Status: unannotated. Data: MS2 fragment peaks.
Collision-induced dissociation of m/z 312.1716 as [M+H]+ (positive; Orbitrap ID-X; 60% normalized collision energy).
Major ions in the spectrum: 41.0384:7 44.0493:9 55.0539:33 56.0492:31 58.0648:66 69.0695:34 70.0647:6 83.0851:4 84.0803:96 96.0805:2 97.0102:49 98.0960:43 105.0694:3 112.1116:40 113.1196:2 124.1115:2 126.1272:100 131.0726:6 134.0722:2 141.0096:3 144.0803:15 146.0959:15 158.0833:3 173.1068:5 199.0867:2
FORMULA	C17H26ClNO2
SMILES	Cc1cc(Cl)ccc1OCCOCCN1CCC(C)CC1
NAME	1-[2-[2-(4-chloro-2-methylphenoxy)ethoxy]ethyl]-4-methylpiperidine
